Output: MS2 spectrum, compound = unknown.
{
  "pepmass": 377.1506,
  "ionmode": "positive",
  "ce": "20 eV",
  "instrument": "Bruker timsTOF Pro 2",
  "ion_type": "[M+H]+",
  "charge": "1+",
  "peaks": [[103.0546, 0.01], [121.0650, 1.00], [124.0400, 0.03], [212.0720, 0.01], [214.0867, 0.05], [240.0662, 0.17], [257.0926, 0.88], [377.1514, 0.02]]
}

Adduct [M+H]+ -> M = 377.1506 - 1.0073 = 376.1433 Da
Searched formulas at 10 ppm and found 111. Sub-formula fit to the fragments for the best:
C19H21FN2O5 -0.3 ppm, 100%
C15H20N8O2S +0.9 ppm, 100%
C12H21FN8O3S -2.2 ppm, 100%
C22H20N2O4 +2.7 ppm, 100%
C12H18F2N8O4 +3.8 ppm, 100%
Equal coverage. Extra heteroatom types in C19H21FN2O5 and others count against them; C22H20N2O4 stands (+2.7 ppm, RDBE 14).
Identify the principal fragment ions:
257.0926 C14H13N2O3+, loss of C8H8O
240.0662 C14H10NO3+, loss of C8H11NO
214.0867 C13H12NO2+, loss of C9H9NO2
121.0650 C8H9O+, loss of C14H12N2O3
Bond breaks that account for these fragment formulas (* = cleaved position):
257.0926 *NC(=O)c1occc1CN1C(=O)Cc2ccccc21
240.0662 *C(=O)c1occc1CN1C(=O)Cc2ccccc21
214.0867 *c1occc1CN1C(=O)Cc2ccccc21
121.0650 *C1CCCc2occc21
Compound: 3-[(2-oxo-2,3-dihydro-1H-indol-1-yl)methyl]-N-(4,5,6,7-tetrahydro-1-benzofuran-4-yl)furan-2-carboxamide. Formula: C22H20N2O4. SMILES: N(C(=O)c1occc1CN1C(=O)Cc2ccccc21)C1CCCc2occc21.
